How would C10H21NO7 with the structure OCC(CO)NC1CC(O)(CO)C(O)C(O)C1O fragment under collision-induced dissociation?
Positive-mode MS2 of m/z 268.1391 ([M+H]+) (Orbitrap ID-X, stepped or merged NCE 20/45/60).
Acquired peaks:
44.0493  0.03
56.0492  0.03
67.0539  0.08
74.0597  0.12
92.0704  0.10
94.0648  0.03
95.0488  0.07
111.0437  0.05
116.0703  0.04
134.0810  0.03
250.1292  0.04
268.1402  1.00
